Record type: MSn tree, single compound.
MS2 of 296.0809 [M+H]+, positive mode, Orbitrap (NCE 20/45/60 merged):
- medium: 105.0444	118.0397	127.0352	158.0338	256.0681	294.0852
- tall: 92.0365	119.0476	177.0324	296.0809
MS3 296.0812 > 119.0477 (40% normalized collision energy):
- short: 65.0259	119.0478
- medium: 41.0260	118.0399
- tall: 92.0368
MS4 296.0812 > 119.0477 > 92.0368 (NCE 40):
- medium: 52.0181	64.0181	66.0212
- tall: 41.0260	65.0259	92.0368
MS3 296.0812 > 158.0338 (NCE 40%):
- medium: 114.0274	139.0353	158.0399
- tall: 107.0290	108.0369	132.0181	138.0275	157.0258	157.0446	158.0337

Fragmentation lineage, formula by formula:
C14H10F4N3+ -(C8H5F4)-> C6H5N3+ -(CHN)-> C5H4N2+
1. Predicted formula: C14H9F4N3
2. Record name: 5-({[3-fluoro-5-(trifluoromethyl)phenyl]methyl}amino)pyridine-2-carbonitrile
3. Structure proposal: N#Cc1ccc(NCc2cc(F)cc(C(F)(F)F)c2)cn1
